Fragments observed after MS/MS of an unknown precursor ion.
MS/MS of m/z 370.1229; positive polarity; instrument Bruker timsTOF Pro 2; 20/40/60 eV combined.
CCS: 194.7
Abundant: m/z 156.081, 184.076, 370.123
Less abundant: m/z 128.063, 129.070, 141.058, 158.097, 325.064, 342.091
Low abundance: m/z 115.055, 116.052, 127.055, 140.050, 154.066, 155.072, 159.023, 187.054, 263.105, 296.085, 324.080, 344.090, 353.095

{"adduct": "[M+H]+", "formula": "C19H19N3O3S", "smiles": "CCOC(=O)c1sc(NC(=O)c2cc3cc(C)ccc3nc2C)nc1C", "name": "ethyl 2-(2,6-dimethylquinoline-3-amido)-4-methyl-1,3-thiazole-5-carboxylate"}
